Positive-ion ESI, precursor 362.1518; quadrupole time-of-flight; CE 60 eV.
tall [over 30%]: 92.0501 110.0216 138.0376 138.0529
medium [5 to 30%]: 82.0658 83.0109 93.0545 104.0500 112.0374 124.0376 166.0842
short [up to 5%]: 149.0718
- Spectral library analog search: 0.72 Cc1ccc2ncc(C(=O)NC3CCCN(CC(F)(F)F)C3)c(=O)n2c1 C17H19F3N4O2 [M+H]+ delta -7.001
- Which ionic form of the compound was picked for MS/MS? [M+H]+
- Determine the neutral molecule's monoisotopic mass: 361.1436
- Elemental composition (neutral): C16H22F3N3OS
- Identify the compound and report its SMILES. CSCc1cccnc1C(=O)N(C)C1CCN(CC(F)(F)F)CC1
